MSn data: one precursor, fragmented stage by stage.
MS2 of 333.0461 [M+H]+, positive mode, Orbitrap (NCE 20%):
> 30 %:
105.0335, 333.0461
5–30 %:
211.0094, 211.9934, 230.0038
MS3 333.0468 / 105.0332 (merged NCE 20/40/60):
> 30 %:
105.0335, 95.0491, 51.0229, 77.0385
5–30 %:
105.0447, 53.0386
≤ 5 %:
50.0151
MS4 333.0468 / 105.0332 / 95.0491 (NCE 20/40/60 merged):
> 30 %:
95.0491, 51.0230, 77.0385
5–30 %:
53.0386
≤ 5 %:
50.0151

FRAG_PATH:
C16H14ClN2O2S+, minus C9H9ClN2OS gives C7H5O+
Formula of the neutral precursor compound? C16H13ClN2O2S
Structure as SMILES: O=C(c1ccccc1)N1CC(O)N(c2ccc(Cl)cc2)C1=S
Identified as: 1-benzoyl-3-(4-chlorophenyl)-4-hydroxy-2-imidazolidinethione
